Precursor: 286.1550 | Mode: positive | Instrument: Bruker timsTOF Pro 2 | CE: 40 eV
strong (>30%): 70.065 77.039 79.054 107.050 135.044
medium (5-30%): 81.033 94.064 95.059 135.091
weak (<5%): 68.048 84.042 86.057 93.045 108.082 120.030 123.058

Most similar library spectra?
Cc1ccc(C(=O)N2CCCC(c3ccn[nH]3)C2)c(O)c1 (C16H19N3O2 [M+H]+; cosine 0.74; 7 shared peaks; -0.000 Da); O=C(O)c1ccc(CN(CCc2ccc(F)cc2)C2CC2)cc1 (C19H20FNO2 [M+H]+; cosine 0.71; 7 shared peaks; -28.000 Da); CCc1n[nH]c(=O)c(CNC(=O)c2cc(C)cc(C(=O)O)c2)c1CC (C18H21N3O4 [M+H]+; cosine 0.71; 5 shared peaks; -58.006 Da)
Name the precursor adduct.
[M+H]+
Formula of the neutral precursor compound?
C16H19N3O2
Telltale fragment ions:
70.065 = pyrrolinium (proline/pyrrolidine immonium)
Structure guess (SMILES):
Cn1cc(C2CCCN2C(=O)C2CC2c2ccco2)cn1
